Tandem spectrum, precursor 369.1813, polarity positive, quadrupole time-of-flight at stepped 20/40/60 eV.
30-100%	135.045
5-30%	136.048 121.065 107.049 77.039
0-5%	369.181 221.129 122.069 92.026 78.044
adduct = [M+H]+
formula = C21H24N2O4
smiles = COc1ccc(CC(=O)N2CCN(C(=O)c3ccc(OC)cc3)CC2)cc1
